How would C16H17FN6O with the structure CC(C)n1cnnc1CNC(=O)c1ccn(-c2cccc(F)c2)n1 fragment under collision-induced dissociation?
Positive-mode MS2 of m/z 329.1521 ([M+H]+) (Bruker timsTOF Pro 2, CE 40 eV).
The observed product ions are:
- S [over 30%]: 189.047 [C10H6FN2O+]
- M [5 to 30%]: 82.040 [C3H4N3+]
- W [up to 5%]: 134.040; 188.062 [C10H7FN3+]
